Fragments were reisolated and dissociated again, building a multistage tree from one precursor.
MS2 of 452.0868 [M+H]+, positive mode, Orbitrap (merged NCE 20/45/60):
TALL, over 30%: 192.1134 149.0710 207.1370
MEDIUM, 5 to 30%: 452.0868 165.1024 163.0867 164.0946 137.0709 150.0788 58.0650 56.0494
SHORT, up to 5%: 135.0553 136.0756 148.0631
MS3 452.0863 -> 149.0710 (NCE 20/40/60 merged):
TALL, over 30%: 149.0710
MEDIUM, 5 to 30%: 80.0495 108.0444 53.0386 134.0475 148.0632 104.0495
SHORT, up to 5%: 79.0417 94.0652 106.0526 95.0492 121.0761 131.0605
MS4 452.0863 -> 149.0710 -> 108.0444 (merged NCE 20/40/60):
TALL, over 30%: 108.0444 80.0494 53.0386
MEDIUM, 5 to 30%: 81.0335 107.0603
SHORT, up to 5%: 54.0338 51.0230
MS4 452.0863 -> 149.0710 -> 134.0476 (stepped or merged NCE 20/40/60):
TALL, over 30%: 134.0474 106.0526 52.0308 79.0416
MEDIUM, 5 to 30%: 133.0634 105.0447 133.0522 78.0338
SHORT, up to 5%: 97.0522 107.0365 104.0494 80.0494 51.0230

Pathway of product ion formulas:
C20H23ClN3O3S2+ -(C12H14ClNO2S2)-> C8H9N2O+ -(C2H3N)-> C6H6NO+
C20H23ClN3O3S2+ -(C12H14ClNO2S2)-> C8H9N2O+ -(CH3)-> C7H6N2O+
FORMULA	C20H22ClN3O3S2
CLASS	Organoheterocyclic compounds > Diazinanes > Piperazines
SMILES	COc1ccc(NS(=O)(=O)c2sc3ccc(Cl)cc3c2C)cc1N1CCNCC1
